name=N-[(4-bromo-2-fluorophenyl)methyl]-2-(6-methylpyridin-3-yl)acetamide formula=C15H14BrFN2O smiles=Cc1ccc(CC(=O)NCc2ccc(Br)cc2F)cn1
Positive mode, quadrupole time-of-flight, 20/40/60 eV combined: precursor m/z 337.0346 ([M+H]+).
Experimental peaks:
-----
  m=77.038 i=7 (C6H5+)
  m=79.054 i=8
  m=92.050 i=10 (C6H6N+)
  m=106.066 i=39 (C7H8N+)
  m=107.073 i=83 (C7H9N+)
  m=116.050 i=4 (C8H6N+)
  m=134.061 i=72 (C8H8NO+)
  m=144.045 i=8 (C9H6NO+)
  m=149.072 i=4 (C8H9N2O+)
  m=186.956 i=6 (C7H5BrF+)
  m=337.035 i=100 (C15H15BrFN2O+)
-----
